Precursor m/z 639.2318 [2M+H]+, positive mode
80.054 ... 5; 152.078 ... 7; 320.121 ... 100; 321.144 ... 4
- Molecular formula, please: C16H15F2N3O2
- Which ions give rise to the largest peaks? 320.121 C16H16F2N3O2+
- rdbe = 10
- What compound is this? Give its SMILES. O=C(CCc1cccc(F)c1F)N1CCc2nc[nH]c(=O)c2C1
- Structure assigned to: 6-[3-(2,3-difluorophenyl)propanoyl]-3H,4H,5H,6H,7H,8H-pyrido[4,3-d]pyrimidin-4-one
- Which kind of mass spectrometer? Bruker timsTOF Pro 2
- CE: stepped 20/40/60 eV
- Collision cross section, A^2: 285.4
